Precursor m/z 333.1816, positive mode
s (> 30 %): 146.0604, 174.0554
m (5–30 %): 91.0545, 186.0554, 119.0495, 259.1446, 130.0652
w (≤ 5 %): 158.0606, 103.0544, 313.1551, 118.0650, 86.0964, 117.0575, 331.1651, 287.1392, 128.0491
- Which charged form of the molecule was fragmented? [M+H]+
- Which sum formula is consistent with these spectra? C18H24N2O4
- formula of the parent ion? C18H25N2O4+
- Which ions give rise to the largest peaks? 174.0554 C10H8NO2+; 146.0604 C9H8NO+; 91.0545 C7H7+
- Structural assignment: CCOC(=O)C(C)(NC(=O)CN1Cc2ccccc2C1=O)C(C)C
- Instrument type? Bruker timsTOF Pro 2
- Collision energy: stepped 20/40/60 eV
- CCS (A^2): 182.4
